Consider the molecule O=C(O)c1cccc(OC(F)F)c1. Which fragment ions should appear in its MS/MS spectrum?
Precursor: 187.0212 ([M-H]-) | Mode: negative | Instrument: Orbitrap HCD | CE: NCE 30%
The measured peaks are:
#m/z | Relative intensity | ion
93.0340 | 100 | C6H5O-
143.0307 | 80 | C7H5F2O-
95.0297 | 56 | C6H4F-
187.0204 | 26 | C8H5F2O3-
75.0234 | 7 | C6H3-
